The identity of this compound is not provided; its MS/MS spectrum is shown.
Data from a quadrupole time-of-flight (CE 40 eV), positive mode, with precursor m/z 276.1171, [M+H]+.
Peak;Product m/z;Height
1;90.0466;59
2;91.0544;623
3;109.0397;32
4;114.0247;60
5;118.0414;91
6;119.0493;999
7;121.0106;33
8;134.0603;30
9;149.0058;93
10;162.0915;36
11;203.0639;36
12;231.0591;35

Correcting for [M+H]+, the parent compound comes out at 276.1171 - 1.0073 = 275.1098 Da.
The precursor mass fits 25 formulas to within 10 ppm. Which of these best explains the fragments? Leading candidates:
C6H19ClFN7S +1.1 ppm, 94%
C11H18FN3O2S -2.0 ppm, 94%
C14H17N3OS +2.1 ppm, 100%
Given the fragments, C14H17N3OS is the most plausible formula (+2.1 ppm; RDBE 8).
Key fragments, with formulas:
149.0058 C8H5OS+, loss of C6H13N3
119.0493 C8H7O+, loss of C6H11N3S
114.0247 C4H6N2S+, loss of C10H12NO
91.0544 C7H7+, loss of C7H11N3OS; benzyl/tropylium
90.0466 C7H6+, loss of C7H12N3OS
The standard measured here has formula C14H17N3OS and structure CCNC(=O)c1cccc(CSc2nccn2C)c1.
